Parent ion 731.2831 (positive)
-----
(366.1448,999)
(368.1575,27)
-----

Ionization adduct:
[2M+H]+
If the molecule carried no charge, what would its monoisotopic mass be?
365.1376
Predicted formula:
C20H19N3O4
Interpreted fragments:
366.1448 C20H20N3O4+
Instrument:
Bruker timsTOF Pro 2
Which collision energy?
20 eV
Collision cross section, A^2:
249.5
